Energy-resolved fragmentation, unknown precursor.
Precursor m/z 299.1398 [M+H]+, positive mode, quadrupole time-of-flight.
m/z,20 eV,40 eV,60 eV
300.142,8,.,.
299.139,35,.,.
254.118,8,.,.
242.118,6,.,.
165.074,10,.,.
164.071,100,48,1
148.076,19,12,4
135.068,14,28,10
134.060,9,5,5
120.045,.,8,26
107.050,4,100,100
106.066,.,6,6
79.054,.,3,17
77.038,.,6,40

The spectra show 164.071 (C9H10NO2+) as the strongest signal at low energy, with 107.050 (C7H7O+) taking its place at high energy.
Q: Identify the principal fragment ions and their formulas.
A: 164.071 C9H10NO2+; 148.076 C9H10NO+; 135.068 C8H9NO+; 120.045 C7H6NO+; 107.050 C7H7O+; 79.054 C6H7+; 77.038 C6H5+
Q: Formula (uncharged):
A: C17H18N2O3
Q: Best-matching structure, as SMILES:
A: c1ccc2c(c1)OCCN2Cc1cccc(OCC(N)=O)c1
